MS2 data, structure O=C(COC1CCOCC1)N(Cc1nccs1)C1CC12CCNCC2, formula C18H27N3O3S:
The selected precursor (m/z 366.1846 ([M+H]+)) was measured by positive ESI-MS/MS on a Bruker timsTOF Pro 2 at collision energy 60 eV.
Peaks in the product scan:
strong (>30%): 110.097 [C7H12N+] 98.006 [C4H4NS+]
medium (5-30%): 127.033 [C5H7N2S+] 122.097 [C8H12N+] 108.081 [C7H10N+] 96.081 [C6H10N+] 95.073 [C6H9N+] 94.066 [C6H8N+] 91.055 [C7H7+] 86.006 [C3H4NS+] 81.071 [C6H9+] 80.050 [C5H6N+]
